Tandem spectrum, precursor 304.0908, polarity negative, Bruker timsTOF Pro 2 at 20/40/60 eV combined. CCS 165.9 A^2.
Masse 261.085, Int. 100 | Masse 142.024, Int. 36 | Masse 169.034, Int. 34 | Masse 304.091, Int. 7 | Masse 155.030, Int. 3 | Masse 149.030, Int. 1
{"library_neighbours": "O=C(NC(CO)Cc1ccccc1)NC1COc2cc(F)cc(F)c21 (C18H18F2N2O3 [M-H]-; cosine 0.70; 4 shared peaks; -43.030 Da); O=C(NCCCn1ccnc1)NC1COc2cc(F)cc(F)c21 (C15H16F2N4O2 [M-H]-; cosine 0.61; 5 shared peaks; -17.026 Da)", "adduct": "[M-H]-", "candidate_formulas": "C15H13F2N3O2 (+1.6 ppm), C10H14ClF2N7 (+4.4 ppm), C18H12FN3O (+5.4 ppm), C9H16ClN7O3 (-7.3 ppm); 44 CHNOPSFCl formulas within 10 ppm", "formula": "C15H13F2N3O2", "fragments": "261.085 C14H11F2N2O-; 169.034 C8H5F2NO-", "neutral_losses": "CHNO (isocyanic acid) to 261.085", "rdbe": "10", "smiles": "O=C(NCc1cccnc1)NC1COc2cc(F)cc(F)c21"}
